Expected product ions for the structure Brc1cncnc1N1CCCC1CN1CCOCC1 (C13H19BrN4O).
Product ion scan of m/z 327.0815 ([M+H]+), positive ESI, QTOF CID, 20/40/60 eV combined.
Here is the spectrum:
118.041 8
132.056 6
185.966 20
197.966 13
211.982 10
240.013 100
247.156 6
327.082 26
